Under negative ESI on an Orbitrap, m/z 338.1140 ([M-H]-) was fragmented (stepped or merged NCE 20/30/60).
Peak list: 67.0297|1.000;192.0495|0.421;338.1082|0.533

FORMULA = C18H17N3O4
SMILES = c1cc(C(=O)OC)ccc1C(=O)NCC(c1ccco1)n1cccn1
